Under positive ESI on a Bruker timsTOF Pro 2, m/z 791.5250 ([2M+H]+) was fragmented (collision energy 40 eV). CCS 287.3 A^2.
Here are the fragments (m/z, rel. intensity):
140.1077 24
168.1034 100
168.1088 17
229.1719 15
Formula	C24H33N3O2
Smiles	CCC(=O)N1CCCCC1C(=O)N1CCC(c2c[nH]c3c(CC)cccc23)CC1
